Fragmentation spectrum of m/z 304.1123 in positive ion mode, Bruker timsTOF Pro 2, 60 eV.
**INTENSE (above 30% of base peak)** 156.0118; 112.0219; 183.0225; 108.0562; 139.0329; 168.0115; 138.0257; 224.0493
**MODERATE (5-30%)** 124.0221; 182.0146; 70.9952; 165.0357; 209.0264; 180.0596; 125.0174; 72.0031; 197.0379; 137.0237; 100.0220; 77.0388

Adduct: [M+H]+
Formula: C15H17N3O2S
Groups: ester, pyrazole, thiazole
Smiles: Cc1nc(-c2cnn(C)c2)sc1C(=O)OC1(C2CC2)CC1
